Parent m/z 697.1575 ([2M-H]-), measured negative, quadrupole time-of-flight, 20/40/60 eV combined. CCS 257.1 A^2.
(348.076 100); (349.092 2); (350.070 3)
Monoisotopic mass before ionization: 349.0829. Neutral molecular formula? C16H16ClN3O4.
